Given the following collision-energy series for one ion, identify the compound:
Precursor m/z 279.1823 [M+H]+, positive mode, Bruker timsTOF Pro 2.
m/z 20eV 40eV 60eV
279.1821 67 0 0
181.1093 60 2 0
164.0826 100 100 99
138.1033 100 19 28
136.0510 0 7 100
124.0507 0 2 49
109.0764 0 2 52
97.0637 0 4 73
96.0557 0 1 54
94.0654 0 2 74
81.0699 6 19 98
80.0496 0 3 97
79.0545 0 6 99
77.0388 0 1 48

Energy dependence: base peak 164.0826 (C8H10N3O+) at low CE -> 136.0510 (C6H6N3O+) at high CE.
Determine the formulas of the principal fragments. 181.1093 C8H13N4O+, 164.0826 C8H10N3O+, 138.1033 C7H12N3+, 136.0510 C6H6N3O+, 124.0507 C5H6N3O+, 109.0764 C6H9N2+, 97.0637 C6H9O+, 96.0557 C4H6N3+
Neutral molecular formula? C14H22N4O2
What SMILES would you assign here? Cn1nc(NC(=O)NCC2CCCC2O)cc1C1CC1
